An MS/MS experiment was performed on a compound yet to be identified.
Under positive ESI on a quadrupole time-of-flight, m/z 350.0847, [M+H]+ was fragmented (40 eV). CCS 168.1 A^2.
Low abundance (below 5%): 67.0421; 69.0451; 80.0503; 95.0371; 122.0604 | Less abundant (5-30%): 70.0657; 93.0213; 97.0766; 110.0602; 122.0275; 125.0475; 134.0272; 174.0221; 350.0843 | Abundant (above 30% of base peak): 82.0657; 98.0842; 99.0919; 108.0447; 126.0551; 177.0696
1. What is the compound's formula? C12H19N3O5S2
2. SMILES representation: COc1cncc(S(=O)(=O)N2CCCN(S(C)(=O)=O)CC2)c1
